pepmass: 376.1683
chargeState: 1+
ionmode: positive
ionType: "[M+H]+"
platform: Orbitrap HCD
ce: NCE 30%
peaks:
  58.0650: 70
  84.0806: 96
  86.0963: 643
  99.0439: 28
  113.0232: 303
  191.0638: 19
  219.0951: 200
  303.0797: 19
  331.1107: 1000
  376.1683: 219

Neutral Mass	375.1617
Neutral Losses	C2H7N (dimethylamine or ethylamine) to 331.1107
Diagnostic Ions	58.0650 = dimethyliminium
Formula	C19H25N3O3S
Smiles	Cc1cc(C)c2nc(N(CCCN(C)C)C(=O)C3=COCCO3)sc2c1
